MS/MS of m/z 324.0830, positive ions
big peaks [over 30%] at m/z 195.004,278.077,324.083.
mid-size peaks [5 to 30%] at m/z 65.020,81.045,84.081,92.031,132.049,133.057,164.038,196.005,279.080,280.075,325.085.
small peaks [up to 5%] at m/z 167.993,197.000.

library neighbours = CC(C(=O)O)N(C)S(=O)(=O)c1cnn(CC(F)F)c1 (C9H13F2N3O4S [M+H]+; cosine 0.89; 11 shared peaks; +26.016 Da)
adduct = [M+H]+
neutral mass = 323.0751
formula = C11H15F2N3O4S
rdbe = 5
smiles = O=C(O)C1CCCCN1S(=O)(=O)c1cnn(CC(F)F)c1
instrument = Bruker timsTOF Pro 2
collision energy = stepped 20/40/60 eV
ccs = 168.1
